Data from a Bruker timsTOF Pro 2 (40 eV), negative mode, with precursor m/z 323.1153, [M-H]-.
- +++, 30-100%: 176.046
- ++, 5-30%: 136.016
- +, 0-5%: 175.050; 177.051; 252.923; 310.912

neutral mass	324.1222
candidate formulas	C17H16N4O3 (+1.0 ppm), C13H20F3N2O2P (+3.5 ppm), C10H13FN10O2 (+5.8 ppm), C10H21FN6OS2 (+7.2 ppm), C14H20N4O3S (-9.4 ppm); 51 CHNOPSFCl formulas within 10 ppm
formula	C17H16N4O3
groups	amide; nitrile; benzene ring; pyrimidine
smiles	N#Cc1cn(C2CC2)c(=O)n(CCC(=O)Nc2ccccc2)c1=O
